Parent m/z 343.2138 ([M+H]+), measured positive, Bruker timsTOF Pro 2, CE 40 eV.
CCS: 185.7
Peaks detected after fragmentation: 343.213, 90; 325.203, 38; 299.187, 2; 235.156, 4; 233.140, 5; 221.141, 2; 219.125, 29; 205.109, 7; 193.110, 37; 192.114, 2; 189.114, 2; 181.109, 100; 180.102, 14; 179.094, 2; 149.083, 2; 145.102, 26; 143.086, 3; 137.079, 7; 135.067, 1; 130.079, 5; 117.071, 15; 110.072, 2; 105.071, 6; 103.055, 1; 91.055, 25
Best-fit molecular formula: C19H26N4O2. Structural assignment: CC(CO)(CNc1cc(N2CCOCC2)ncn1)Cc1ccccc1.
